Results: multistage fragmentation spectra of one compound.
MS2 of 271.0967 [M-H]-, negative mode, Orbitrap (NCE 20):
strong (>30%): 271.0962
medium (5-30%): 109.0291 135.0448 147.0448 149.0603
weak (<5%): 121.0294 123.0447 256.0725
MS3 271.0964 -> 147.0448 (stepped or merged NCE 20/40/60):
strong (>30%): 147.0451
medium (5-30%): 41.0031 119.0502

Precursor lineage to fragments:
C16H15O4- -(C7H8O2)-> C9H7O2-
- Give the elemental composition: C16H16O4
- Tentative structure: COc1ccc(C2COc3cc(O)ccc3C2)c(O)c1
- Known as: (-)-Vestitol
